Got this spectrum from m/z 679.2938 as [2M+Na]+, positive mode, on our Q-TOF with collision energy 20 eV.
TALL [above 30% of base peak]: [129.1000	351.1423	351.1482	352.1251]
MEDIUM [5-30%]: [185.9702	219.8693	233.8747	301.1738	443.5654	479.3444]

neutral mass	328.1535
formula	C17H20N4O3
smiles	Nc1c(C(=O)Nc2cccc(C3CCCCC3)c2)[nH]c(=O)[nH]c1=O
name	5-amino-N-(3-cyclohexylphenyl)-2,6-dioxo-1,2,3,6-tetrahydropyrimidine-4-carboxamide
